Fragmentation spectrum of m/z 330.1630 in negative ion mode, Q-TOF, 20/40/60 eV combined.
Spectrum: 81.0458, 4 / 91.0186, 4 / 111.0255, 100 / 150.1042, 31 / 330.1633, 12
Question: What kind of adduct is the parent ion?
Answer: [M-H]-
Question: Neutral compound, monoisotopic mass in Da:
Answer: 331.1696
Question: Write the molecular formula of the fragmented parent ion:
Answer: C18H21FN3O2-
Question: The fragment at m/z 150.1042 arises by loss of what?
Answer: C10H9FO2
Question: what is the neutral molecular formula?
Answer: C18H22FN3O2
Question: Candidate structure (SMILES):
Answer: O=C(CCCOc1cccc(F)c1)N1CCCC(c2ccn[nH]2)C1
